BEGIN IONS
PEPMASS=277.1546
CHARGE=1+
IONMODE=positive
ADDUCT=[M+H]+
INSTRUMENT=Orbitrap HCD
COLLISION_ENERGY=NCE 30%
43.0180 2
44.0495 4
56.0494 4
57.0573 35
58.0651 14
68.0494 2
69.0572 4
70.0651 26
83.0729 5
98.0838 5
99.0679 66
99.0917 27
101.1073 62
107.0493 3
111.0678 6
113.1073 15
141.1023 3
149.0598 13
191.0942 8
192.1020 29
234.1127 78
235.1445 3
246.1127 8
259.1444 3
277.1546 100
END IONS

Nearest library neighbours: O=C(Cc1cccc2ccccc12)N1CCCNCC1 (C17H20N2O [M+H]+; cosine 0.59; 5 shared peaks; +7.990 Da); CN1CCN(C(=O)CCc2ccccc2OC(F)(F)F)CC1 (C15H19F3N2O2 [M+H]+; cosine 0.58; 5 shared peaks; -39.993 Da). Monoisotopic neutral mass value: 276.1474. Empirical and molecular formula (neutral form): C15H20N2O3. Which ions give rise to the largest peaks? 234.1127 C13H16NO3+; 101.1073 C5H13N2+; 99.0679 C5H9NO+. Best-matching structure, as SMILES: CC(=O)c1ccc(OCC(=O)N2CCN(C)CC2)cc1.
